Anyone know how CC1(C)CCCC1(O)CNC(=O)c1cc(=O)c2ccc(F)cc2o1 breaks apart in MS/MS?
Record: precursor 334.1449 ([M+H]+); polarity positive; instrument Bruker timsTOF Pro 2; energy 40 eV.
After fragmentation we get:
{"msms": [[107.030, 20], [109.046, 9, "C7H6F+"], [109.102, 12, "C8H13+"], [139.020, 17], [149.040, 13, "C9H6FO+"], [163.020, 34, "C9H4FO2+"], [164.027, 18, "C9H5FO2+"], [165.035, 89, "C9H6FO2+"], [177.036, 34], [181.030, 35], [191.015, 40, "C10H4FO3+"], [192.047, 42, "C10H7FNO2+"], [193.030, 30, "C10H6FO3+"], [208.041, 47, "C10H7FNO3+"], [218.062, 11, "C12H9FNO2+"], [220.041, 100, "C11H7FNO3+"], [222.057, 13, "C11H9FNO3+"], [271.114, 7], [288.140, 22, "C17H19FNO2+"], [316.135, 11, "C18H19FNO3+"]]}
